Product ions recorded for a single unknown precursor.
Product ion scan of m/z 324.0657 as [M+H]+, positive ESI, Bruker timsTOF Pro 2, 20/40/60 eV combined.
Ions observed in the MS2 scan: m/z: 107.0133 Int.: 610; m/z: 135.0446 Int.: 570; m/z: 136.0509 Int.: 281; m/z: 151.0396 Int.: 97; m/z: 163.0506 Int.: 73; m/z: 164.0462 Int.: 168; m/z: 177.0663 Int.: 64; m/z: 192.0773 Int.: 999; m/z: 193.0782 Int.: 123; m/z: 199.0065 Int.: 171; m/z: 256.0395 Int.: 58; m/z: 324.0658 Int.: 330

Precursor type [M+H]+; M(neutral) = 324.0657 - 1.0073 = 323.0584 Da.
Filtering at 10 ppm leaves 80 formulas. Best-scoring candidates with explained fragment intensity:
C14H9N7OS -1.6 ppm, 100%
C8H8F3N7O4 -1.7 ppm, 100%
C13H13N3O5S +2.6 ppm, 100%
In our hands C13H13N3O5S and C14H9N7OS covered the product ions equally; we went with C13H13N3O5S (+2.6 ppm, RDBE 9).
Formulas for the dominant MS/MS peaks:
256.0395 C9H10N3O4S+, loss of C4H4O
199.0065 C8H7O4S+, loss of C5H7N3O
135.0446 C8H7O2+, loss of C5H7N3O3S
107.0133 C6H3O2+, loss of C7H11N3O3S
Fragment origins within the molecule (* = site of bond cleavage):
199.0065 *S(=O)(=O)c1ccc2c(c1)OCCO2
135.0446 *c1ccc2c(c1)OCCO2
The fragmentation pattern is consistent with O=S(=O)(Nc1noc(C2CC2)n1)c1ccc2c(c1)OCCO2, formula C13H13N3O5S.
